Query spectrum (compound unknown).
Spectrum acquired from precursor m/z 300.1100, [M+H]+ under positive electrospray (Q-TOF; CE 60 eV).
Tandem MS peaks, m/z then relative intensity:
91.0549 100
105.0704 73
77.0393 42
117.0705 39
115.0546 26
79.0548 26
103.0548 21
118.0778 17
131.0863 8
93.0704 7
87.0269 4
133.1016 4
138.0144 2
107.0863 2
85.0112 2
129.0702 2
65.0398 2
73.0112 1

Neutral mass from [M+H]+: 300.1100 - 1.0073 = 299.1027 Da.
Formula: C14H21NO2S2, +4.5 ppm, RDBE 5 (one of 34 candidates at 10 ppm).
Given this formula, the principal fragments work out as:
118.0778 C9H10+, loss of C5H12NO2S2
117.0705 C9H9+, loss of C5H13NO2S2
115.0546 C9H7+, loss of C5H15NO2S2
79.0548 C6H7+, loss of C8H15NO2S2
77.0393 C6H5+, loss of C8H17NO2S2; phenyl
The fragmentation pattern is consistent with c1cc(C(C)(C)C)ccc1S(=O)(=O)NCC1CSC1, formula C14H21NO2S2.
